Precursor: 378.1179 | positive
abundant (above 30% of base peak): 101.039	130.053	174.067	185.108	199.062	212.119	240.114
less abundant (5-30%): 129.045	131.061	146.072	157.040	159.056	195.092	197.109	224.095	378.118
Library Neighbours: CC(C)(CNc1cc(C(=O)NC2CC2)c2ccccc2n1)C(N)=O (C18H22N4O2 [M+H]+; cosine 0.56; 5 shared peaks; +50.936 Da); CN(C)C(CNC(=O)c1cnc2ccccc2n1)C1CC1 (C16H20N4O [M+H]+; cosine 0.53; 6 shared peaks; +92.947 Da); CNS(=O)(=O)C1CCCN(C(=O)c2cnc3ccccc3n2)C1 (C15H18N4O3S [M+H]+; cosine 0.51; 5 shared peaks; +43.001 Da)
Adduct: [M+H]+
Formula: C17H14F3N5O2
Fragments: 159.056 C9H7N2O+
Smiles: FC(F)(F)c1nc(C2(NC(=O)c3cnnc4ccccc34)CCCC2)no1
Instrument: Bruker timsTOF Pro 2
Collision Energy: 40 eV
Ccs: 185.9
